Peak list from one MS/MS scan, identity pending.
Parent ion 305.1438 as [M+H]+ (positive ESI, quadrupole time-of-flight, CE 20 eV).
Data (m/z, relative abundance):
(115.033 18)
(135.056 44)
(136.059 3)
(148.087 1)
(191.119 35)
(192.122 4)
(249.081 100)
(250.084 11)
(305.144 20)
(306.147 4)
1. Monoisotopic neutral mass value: 304.1358
2. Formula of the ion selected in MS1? C15H21N4OS+
3. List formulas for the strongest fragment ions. 249.081 C11H13N4OS+, 191.119 C11H15N2O+, 135.056 C7H7N2O+, 115.033 C4H7N2S+
4. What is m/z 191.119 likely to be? C11H15N2O+
5. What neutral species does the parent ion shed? C4H8 (butene) to 249.081
6. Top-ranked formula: C15H20N4OS
7. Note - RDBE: 8
8. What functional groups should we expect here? amide, pyrazole, thiazole
9. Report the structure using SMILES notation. c1c(C(=O)N(C)c2nccs2)nn(C(C)(C)C)c1C1CC1
